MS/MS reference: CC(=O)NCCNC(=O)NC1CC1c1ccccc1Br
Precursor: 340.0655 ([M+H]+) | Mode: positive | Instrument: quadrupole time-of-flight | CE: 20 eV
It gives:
212.0074:999[C9H11BrN+] 194.9810:234[C9H8Br+] 129.0667:124[C5H9N2O2+] 116.0627:106[C9H8+] 103.0871:360[C4H11N2O+] 87.0561:407[C3H7N2O+] 86.0608:317[C4H8NO+]
